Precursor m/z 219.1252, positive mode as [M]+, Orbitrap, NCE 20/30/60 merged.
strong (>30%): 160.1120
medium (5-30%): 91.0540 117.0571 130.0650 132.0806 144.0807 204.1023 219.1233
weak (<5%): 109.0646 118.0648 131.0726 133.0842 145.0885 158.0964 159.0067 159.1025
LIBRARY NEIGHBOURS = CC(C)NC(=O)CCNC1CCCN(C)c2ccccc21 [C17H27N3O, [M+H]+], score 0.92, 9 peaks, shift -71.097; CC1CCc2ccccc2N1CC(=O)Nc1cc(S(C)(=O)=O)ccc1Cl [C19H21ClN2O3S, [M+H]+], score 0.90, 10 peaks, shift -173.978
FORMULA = C13H17NO2
FRAGMENTS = 204.1023 C12H14NO2+, 160.1120 C11H14N+, 132.0806 C9H10N+, 130.0650 C9H8N+, 91.0540 C7H7+
NEUTRAL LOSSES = CH3 (a methyl radical) to 204.1023
NAME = 3-(1,2,3,4-tetrahydroquinolin-1-yl)butanoic acid
SMILES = c12ccccc1N(C(C)CC(=O)O)CCC2
